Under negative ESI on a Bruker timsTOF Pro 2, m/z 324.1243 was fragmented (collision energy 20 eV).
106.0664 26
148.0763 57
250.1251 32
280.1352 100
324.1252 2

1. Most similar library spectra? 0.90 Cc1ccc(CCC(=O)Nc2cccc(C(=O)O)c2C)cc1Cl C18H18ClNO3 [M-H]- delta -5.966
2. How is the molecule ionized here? [M-H]-
3. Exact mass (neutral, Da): 325.1314
4. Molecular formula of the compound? C19H19NO4
5. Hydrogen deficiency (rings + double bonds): 11
6. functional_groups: carboxylic acid; amide; benzene ring
7. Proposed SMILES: O=C(O)Cc1ccccc1NC(=O)CC1OCCc2ccccc21
